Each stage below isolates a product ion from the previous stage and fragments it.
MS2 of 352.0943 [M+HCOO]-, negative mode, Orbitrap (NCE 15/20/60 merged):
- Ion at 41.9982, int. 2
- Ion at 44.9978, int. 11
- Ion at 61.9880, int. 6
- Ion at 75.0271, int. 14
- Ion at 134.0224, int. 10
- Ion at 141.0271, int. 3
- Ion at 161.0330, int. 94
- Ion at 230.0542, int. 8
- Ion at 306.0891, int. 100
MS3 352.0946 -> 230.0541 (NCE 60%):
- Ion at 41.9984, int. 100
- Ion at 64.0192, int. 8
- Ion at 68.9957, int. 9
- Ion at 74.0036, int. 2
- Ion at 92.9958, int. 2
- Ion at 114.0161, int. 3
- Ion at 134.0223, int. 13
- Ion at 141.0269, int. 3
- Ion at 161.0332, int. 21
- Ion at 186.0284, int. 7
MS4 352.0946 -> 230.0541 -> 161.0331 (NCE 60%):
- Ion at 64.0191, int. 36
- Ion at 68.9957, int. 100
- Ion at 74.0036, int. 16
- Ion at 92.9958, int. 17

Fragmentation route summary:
C13H17F3N3O3S- -(C4H10O2S)-> C9H7F3N3O- -(C3H3NO)-> C6H4F3N2-
Chemical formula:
C12H16F3N3OS
Annotation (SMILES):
C(CNC(=O)Nc1cc(C(F)(F)F)ccn1)SC(C)C
